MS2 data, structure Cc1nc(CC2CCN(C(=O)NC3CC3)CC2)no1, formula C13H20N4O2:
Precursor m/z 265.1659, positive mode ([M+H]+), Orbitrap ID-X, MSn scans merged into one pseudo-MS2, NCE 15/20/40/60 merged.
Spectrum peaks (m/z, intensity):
big peaks (>30%): m/z 166.0976; 208.1087
mid-size peaks (5-30%): m/z 43.0178; 79.0541; 81.0698; 82.0650; 106.0650; 123.0916
